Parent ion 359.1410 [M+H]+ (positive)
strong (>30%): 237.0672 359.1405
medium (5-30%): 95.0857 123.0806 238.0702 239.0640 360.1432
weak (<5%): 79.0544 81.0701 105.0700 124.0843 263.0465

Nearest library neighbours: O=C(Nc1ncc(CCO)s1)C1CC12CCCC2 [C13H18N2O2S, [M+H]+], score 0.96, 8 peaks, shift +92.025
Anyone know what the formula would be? C17H21F3N2OS
Structure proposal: O=C(C1CC1C1CCC1)N1CCC(c2nc(C(F)(F)F)cs2)CC1
Identified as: rac-1-[(1R,2S)-2-cyclobutylcyclopropanecarbonyl]-4-[4-(trifluoromethyl)-1,3-thiazol-2-yl]piperidine
Instrument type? Bruker timsTOF Pro 2
CE: 20 eV
CCS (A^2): 179.6
